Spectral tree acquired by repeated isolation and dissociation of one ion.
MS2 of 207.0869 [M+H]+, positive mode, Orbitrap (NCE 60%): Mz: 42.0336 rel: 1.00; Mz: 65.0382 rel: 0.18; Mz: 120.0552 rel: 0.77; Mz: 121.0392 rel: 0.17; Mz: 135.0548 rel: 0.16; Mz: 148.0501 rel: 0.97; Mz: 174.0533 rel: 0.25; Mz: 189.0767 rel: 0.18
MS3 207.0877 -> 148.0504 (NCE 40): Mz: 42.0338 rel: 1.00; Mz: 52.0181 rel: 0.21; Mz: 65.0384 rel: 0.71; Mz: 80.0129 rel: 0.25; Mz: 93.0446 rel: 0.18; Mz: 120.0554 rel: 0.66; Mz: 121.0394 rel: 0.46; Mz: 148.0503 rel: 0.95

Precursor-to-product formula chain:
C9H11N4O2+ -(C2H5NO)-> C7H6N3O+
1. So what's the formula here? C9H10N4O2
2. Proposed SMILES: c1(-c2nn(C)cc2C(=O)O)cnn(C)c1
